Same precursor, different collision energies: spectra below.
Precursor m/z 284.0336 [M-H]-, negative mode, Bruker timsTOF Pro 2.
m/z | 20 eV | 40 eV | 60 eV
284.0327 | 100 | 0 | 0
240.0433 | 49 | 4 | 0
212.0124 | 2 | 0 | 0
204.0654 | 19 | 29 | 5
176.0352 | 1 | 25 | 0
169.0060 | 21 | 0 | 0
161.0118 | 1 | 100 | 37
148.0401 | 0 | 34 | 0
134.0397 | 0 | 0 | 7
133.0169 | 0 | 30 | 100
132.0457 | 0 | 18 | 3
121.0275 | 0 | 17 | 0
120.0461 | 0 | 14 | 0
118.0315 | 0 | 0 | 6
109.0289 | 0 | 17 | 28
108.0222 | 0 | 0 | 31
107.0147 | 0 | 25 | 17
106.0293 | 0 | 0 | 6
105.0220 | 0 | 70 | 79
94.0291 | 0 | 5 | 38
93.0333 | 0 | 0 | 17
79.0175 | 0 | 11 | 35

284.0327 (C12H11ClNO5-) rules the low-energy spectrum, and 133.0169 (C7H3NO2-) rules the high-energy one.
1. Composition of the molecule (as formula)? C12H12ClNO5
2. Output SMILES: c12c(Cl)cc(C(=O)NC(C)C(=O)O)cc1OCCO2
3. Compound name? (2S)-2-[(8-chloro-2,3-dihydro-1,4-benzodioxin-6-yl)formamido]propanoic acid
